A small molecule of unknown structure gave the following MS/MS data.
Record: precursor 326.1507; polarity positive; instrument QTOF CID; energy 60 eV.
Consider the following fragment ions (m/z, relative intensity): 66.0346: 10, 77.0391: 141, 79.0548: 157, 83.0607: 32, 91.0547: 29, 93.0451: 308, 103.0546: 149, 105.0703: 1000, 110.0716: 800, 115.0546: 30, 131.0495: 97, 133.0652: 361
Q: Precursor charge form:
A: [M+H]+
Q: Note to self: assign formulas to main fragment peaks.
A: 133.0652 C9H9O+; 110.0716 C5H8N3+; 105.0703 C8H9+
Q: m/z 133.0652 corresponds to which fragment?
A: C9H9O+
Q: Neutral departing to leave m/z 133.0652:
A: C9H11N3O2
Q: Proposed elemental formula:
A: C18H19N3O3
Q: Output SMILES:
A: CC(=O)Nc1cccnc1NC(=O)CC1CCOc2ccccc21
